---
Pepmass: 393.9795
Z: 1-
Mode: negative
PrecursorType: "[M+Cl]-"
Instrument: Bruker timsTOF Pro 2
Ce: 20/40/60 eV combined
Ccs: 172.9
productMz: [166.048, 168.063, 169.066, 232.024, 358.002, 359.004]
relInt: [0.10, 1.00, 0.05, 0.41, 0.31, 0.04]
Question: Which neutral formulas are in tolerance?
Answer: C14H11F2NO4S2 (+1.0 ppm), C9H18Cl2F2NO3PS (+3.0 ppm), C9H11F6NO3S2 (+4.6 ppm), C12H2F5N5O3 (+6.5 ppm); 131 CHNOPSFCl formulas within 10 ppm
Question: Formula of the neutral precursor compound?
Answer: C14H11F2NO4S2
Question: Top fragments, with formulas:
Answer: 358.002 C14H10F2NO4S2-; 232.024 C9H8F2NO2S-; 168.063 C9H8F2N-
Question: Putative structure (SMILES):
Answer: C1CCc2c(F)cc(F)cc2N1S(=O)(=O)c1cc(C(=O)O)cs1
